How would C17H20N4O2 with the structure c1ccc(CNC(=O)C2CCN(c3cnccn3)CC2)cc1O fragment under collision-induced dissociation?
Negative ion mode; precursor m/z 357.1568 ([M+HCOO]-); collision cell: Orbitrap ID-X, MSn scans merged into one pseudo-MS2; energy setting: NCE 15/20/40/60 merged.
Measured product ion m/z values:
41.9984 <24> <CNO->, 44.9978 <14>, 67.0301 <2>, 93.0347 <3> <C6H5O->, 94.0411 <48> <C4H4N3->
120.0457 <4> <C7H6NO->, 122.0613 <3> <C7H8NO->, 148.0406 <17> <C8H6NO2->, 162.1038 <3> <C9H12N3->, 204.1031 <5> <C12H14NO2->
216.1031 <10> <C13H14NO2->, 311.1513 <100> <C17H19N4O2->
